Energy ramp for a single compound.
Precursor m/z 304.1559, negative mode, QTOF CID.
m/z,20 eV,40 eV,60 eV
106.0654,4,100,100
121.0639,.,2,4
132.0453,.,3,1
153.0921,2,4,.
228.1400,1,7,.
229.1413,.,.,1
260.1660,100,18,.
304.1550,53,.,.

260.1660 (C16H22NO2-) dominates at low energy and 106.0654 (C7H8N-) at high energy.
Adduct: [M-H]-
Fragments: 260.1660 C16H22NO2-, 106.0654 C7H8N-
Formula: C17H23NO4
Smiles: c1(C)cc(NC(=O)CC2CCCC(OC)C2)ccc1C(=O)O
